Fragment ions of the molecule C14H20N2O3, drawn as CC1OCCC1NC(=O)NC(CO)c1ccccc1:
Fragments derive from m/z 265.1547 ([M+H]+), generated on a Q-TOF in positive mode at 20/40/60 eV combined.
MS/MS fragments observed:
84.0813 -> 27 [C5H10N+]
85.0642 -> 24 [C5H9O+]
102.0905 -> 80 [C5H12NO+]
103.0540 -> 52 [C8H7+]
104.0575 -> 27 [C3H8N2O2+]
121.0656 -> 97 [C8H9O+]
145.0988 -> 65 [C6H13N2O2+]
265.1572 -> 100 [C14H21N2O3+]
CCS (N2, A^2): 157.9
